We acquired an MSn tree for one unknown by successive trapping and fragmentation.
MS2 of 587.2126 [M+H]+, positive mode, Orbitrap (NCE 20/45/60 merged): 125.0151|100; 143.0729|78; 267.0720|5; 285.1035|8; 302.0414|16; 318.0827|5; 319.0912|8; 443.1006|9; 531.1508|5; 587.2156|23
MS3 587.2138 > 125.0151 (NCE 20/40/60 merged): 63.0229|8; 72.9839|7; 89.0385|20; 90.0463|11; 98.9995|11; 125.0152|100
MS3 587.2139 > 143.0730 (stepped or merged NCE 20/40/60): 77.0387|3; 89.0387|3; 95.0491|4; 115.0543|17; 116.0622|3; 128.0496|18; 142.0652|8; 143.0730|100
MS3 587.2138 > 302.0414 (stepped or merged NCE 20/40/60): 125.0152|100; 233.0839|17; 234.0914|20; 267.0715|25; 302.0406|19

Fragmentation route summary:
C34H36ClN2O3S+ -(C27H30N2O3S)-> C7H6Cl+
C34H36ClN2O3S+ -(C24H27ClNO3S)-> C10H9N+
Formula: C34H35ClN2O3S
Name: Quiflapon
Smiles: c1(COc2ccc3c(c2)c(SC(C)(C)C)c(CC(C)(C)C(=O)O)n3Cc2ccc(Cl)cc2)ccc2ccccc2n1
